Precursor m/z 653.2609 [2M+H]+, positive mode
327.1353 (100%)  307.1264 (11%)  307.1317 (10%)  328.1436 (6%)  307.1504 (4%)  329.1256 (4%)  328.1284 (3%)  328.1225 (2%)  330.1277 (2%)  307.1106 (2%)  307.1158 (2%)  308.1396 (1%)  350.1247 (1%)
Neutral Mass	326.1264
Formula	C16H20F2N2OS
Instrument	Bruker timsTOF Pro 2
Collision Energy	40 eV
Ccs	261.8
